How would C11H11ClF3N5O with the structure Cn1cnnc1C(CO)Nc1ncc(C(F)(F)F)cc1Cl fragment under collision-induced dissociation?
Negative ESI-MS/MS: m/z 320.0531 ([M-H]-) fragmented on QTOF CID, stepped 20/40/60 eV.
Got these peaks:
abundant (above 30% of base peak): m/z 290.0431 [C10H8ClF3N5-]
less abundant (5-30%): m/z 171.0174 [C7H2F3N2-],254.0662 [C10H7F3N5-],320.0536 [C11H10ClF3N5O-]
CCS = 163.7
